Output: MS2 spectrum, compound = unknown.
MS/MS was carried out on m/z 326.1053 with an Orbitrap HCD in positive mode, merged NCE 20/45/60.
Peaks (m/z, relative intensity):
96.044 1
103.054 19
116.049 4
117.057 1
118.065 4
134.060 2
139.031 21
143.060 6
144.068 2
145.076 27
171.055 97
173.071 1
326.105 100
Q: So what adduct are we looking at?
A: [M+H]+
Q: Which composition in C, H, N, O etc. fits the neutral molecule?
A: C18H16ClN3O
Q: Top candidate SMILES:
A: O=C(NCCc1ccc(Cl)cc1)c1cccn1-c1cccnc1
Q: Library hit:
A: N-[2-(4-CHLOROPHENYL)ETHYL]-1-(PYRIDIN-3-YL)-1H-PYRROLE-2-CARBOXAMIDE
